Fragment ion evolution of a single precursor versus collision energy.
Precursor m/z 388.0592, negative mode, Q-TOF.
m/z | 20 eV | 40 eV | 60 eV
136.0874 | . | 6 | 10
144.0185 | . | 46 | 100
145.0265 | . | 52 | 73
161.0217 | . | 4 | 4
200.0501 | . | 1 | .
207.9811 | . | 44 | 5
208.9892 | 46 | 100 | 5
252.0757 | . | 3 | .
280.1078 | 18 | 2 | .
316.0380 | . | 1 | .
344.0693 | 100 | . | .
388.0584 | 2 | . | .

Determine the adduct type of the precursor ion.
[M-H]-
Dominant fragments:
344.0693 C14H13F3N3O2S-, 208.9892 C7H4F3O2S-, 145.0265 C7H4F3-, 136.0874 C7H10N3-
Proposed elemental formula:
C15H14F3N3O4S
Top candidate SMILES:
O=C(O)c1ccc(S(=O)(=O)Nc2cc3n(n2)CCCC3)cc1C(F)(F)F
